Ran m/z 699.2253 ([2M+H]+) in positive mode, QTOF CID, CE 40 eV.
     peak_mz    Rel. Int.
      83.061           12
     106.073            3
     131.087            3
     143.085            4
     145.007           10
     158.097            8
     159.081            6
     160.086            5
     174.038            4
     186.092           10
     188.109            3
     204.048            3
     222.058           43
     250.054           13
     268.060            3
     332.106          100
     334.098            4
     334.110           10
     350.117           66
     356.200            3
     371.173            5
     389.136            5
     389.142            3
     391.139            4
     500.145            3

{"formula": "C16H19N3O4S", "fragments": "350.117 C16H20N3O4S+, 332.106 C16H18N3O3S+, 250.054 C12H12NO3S+, 222.058 C11H12NO2S+, 83.061 C4H7N2+", "smiles": "c1c(S(=O)(=O)N2CC(C(=O)O)C(c3cccc(C)c3)C2)cnn1C"}
